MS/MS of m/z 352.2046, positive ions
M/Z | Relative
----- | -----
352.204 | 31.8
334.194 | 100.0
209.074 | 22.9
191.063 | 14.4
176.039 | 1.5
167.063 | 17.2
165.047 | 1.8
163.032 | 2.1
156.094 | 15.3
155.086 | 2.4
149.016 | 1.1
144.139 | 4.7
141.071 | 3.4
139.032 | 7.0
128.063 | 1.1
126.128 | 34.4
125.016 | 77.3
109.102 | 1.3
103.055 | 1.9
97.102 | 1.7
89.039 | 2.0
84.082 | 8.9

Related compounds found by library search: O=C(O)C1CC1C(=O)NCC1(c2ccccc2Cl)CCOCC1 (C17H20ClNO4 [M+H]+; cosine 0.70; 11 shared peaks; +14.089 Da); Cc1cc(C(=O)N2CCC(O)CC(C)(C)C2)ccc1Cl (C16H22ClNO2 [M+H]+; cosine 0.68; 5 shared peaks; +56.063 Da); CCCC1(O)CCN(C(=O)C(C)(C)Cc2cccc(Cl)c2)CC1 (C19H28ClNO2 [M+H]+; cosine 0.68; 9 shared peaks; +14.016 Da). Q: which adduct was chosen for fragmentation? [M+H]+. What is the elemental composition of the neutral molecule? C20H30ClNO2. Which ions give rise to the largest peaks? 334.194 C20H29ClNO+, 126.128 C8H16N+, 125.016 C7H6Cl+. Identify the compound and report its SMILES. CCCC1(O)CCN(C(=O)CC(C)(C)Cc2ccc(Cl)cc2)CC1. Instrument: Bruker timsTOF Pro 2. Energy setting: stepped 20/40/60 eV. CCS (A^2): 187.5.
